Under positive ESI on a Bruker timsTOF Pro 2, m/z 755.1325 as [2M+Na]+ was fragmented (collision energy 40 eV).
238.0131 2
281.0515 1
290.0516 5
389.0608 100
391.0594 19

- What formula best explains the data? C16H18N2O4S2
- Any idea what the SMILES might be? Cc1csc(C2(NS(=O)(=O)c3cccc4c3OCCO4)CCC2)n1
